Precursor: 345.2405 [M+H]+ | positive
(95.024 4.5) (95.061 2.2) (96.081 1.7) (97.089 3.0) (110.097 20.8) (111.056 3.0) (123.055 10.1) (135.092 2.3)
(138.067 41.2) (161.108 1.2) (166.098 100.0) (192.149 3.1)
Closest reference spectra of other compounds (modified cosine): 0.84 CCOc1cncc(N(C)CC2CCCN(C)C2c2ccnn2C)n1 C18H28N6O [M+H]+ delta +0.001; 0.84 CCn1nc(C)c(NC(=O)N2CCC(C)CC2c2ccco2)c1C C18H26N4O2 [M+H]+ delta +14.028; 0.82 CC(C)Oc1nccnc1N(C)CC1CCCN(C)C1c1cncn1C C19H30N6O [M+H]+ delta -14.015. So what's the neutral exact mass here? 344.2325. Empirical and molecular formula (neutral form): C18H28N6O. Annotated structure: CCOc1cc(N(C)CC2CCCN(C)C2c2ccnn2C)ncn1. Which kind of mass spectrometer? Bruker timsTOF Pro 2. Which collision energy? 40 eV. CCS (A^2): 182.5.
